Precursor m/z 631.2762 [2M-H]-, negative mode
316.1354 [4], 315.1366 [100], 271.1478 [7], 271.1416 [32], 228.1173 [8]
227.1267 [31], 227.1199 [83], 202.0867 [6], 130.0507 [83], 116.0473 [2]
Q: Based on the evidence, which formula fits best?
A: C17H20N2O4
Q: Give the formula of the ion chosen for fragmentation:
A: C34H39N4O8-
Q: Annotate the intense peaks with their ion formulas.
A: 315.1366 C17H19N2O4-; 227.1199 C14H15N2O-; 130.0507 C5H8NO3-
Q: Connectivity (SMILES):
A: OC(=O)C1CN(C(=O)CCCc2c[nH]c3ccccc23)CCO1
Q: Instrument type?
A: Bruker timsTOF Pro 2
Q: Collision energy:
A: 60 eV
Q: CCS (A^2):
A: 246.7
